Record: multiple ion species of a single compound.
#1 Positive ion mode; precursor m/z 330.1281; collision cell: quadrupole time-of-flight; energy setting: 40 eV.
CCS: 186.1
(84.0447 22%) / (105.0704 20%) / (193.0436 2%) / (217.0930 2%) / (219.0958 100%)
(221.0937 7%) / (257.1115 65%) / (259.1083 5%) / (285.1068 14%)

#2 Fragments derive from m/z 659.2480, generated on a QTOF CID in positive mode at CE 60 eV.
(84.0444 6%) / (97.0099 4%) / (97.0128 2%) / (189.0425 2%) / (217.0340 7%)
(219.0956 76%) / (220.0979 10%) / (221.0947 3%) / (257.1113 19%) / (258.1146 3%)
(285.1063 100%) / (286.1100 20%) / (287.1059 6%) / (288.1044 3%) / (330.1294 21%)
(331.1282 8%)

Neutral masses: 329.1208 from 330.1281 as [M+H]+; 329.1204 from 659.2480 as [2M+H]+.
Q: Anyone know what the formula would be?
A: C17H19N3O2S
Q: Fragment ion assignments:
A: from the [2M+H]+ precursor, 285.1063 C16H17N2OS+, 257.1113 C15H17N2S+, 219.0956 C12H15N2S+, 97.0099 C5H5S+, 84.0444 C4H6NO+
Q: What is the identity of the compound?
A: (2R)-N-{4-methyl-5-[(3-methylphenyl)methyl]-1,3-thiazol-2-yl}-5-oxopyrrolidine-2-carboxamide
Q: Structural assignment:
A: Cc1cccc(Cc2sc(NC(=O)C3CCC(=O)N3)nc2C)c1
